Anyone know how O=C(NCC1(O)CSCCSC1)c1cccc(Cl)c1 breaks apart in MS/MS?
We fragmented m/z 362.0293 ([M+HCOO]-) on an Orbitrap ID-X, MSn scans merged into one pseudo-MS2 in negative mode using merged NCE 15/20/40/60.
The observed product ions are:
#Product m/z, relative abundance, ion
41.998, 133, CNO-
44.998, 73, 
58.996, 386, C2H3S-
98.025, 76, C4H4NO2-
153.011, 47, C8H6ClO-
154.006, 208, C7H5ClNO-
165.011, 50, C9H6ClO-
192.022, 328, C10H7ClNO-
208.017, 112, C10H7ClNO2-
210.033, 238, C10H9ClNO2-
222.033, 89, C11H9ClNO2-
238.010, 139, C11H9ClNOS-
256.020, 66, C11H11ClNO2S-
298.013, 41, C13H13ClNOS2-
316.024, 1000, C13H15ClNO2S2-
